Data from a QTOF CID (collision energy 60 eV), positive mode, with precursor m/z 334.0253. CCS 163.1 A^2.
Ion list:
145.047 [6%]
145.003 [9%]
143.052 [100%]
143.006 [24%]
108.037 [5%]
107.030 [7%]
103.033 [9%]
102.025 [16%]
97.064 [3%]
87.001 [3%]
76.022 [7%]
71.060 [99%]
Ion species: [M+H]+
What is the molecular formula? C12H13ClFN3OS2
Precursor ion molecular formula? C12H14ClFN3OS2+
What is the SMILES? CN(C)c1nc(CS(=O)Cc2c(F)cccc2Cl)ns1
Which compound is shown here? 3-{[(2-chloro-6-fluorophenyl)methanesulfinyl]methyl}-N,N-dimethyl-1,2,4-thiadiazol-5-amine
